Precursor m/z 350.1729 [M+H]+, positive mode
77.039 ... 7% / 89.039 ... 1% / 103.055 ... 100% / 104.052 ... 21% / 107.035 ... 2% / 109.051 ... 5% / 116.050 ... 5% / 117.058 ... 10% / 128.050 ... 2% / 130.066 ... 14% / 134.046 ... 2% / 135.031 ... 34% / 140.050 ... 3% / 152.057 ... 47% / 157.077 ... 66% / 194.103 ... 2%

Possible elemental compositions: C16H28ClNO5 (+0.1 ppm), C15H28NO6P (+0.6 ppm), C18H19N7O (+1.5 ppm), C17H26F3NOS (-8.9 ppm); 50 CHNOPSFCl formulas within 10 ppm. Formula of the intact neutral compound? C18H19N7O. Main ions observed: 157.077 C10H9N2+; 152.057 C5H6N5O+; 135.031 C5H3N4O+. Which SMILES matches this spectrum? CC(C)n1cc(C#N)c(NC(=O)NCc2ncc(-c3ccccc3)[nH]2)n1. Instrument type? Bruker timsTOF Pro 2. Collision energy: 60 eV. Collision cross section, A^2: 190.5.
